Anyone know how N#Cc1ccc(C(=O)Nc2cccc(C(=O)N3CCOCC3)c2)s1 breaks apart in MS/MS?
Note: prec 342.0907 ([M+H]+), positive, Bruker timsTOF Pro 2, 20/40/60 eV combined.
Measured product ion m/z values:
strong (>30%): 255.0228 [C13H7N2O2S+],135.9855 [C6H2NOS+]. medium (5-30%): 342.0907 [C17H16N3O3S+],227.0277 [C12H7N2OS+],209.0172 [C12H5N2S+],195.0546,194.0480,172.0218 [C10H6NS+]. weak (<5%): 199.0330 [C11H7N2S+],198.0251 [C11H6N2S+],165.0448,94.0293 [C5H4NO+].
Ion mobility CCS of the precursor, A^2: 188.6
